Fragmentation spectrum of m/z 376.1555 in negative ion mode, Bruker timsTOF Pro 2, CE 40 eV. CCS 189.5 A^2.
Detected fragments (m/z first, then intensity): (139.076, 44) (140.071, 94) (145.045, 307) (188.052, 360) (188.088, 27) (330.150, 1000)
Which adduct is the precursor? [M+HCOO]-. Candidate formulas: C22H21NO2 (+0.2 ppm), C19H22FNO3 (-3.2 ppm), C11H24ClF2N5O2 (-4.1 ppm), C17H21F4NO (+4.1 ppm); 44 CHNOPSFCl formulas within 10 ppm. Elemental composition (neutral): C19H22FNO3. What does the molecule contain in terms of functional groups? amide; alcohol; benzene ring; aryl fluoride. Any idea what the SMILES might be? C(CCO)(NC(=O)c1ccc(F)c2ccccc12)C1CCOCC1.
